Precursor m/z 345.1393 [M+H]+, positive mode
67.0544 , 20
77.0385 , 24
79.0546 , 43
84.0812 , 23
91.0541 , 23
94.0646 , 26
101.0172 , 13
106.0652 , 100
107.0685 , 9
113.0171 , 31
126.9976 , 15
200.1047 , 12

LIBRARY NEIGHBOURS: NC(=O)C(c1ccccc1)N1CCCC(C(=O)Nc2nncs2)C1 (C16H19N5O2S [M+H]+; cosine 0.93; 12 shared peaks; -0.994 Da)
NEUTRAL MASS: 344.1307
CANDIDATE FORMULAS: C15H25N2O3PS (-0.9 ppm), C17H20N4O2S (+3.9 ppm), C14H16N8O3 (-7.3 ppm), C10H23ClFN6O2P (+8.0 ppm), C9H19ClF2N8O2 (+9.5 ppm); 69 CHNOPSFCl formulas within 10 ppm
FORMULA: C17H20N4O2S
FRAGMENTS: 113.0171 C4H5N2S+, 106.0652 C7H8N+, 94.0646 C6H8N+, 79.0546 C6H7+, 77.0385 C6H5+
DIAGNOSTIC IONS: 91.0541 = benzyl/tropylium; 84.0812 = tetrahydropyridinium (piperidine type); 77.0385 = phenyl
NAME: 1-[carbamoyl(phenyl)methyl]-N-(1,3-thiazol-2-yl)piperidine-3-carboxamide
SMILES: NC(=O)C(c1ccccc1)N1CCCC(C(=O)Nc2nccs2)C1
INSTRUMENT: Bruker timsTOF Pro 2
COLLISION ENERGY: 60 eV
CCS: 176.2
